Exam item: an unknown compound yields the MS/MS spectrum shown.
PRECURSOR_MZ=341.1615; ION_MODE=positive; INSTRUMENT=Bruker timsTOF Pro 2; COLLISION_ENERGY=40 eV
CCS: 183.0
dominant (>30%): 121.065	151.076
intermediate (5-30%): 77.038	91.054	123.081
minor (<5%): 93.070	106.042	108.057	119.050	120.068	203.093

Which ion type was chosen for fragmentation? [M+H]+. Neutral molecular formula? C18H20N4O3. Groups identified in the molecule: methoxy, benzene ring, pyridine. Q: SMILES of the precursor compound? COc1ccc(OC)c(CN(C)c2cc(-c3nc(C)no3)ccn2)c1. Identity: N-[(2,5-dimethoxyphenyl)methyl]-N-methyl-4-(3-methyl-1,2,4-oxadiazol-5-yl)pyridin-2-amine.
